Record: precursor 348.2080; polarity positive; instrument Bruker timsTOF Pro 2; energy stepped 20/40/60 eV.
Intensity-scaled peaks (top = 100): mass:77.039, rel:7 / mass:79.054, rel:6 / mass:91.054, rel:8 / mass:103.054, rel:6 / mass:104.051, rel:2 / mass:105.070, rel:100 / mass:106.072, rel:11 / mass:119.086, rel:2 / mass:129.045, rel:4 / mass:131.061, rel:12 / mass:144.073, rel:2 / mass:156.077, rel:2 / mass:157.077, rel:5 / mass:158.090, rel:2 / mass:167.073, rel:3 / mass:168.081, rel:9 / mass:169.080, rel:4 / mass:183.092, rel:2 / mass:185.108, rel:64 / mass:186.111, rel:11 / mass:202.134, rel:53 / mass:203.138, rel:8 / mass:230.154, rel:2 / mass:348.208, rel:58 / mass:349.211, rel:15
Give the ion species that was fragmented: [M+H]+
State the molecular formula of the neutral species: C22H25N3O
Proposed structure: C(C(=O)NC1CCN(c2ccccc2C#N)CC1)C(C)c1ccccc1
